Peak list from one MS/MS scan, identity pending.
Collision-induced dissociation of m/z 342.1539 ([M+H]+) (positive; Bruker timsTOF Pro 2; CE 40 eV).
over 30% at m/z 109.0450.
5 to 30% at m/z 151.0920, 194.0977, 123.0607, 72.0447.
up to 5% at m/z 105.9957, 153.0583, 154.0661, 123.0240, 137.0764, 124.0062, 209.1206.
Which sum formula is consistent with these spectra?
C17H24FNO3S
Enter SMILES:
CC(C)(CNC(=O)CS(=O)(=O)C1CCCC1)c1cccc(F)c1
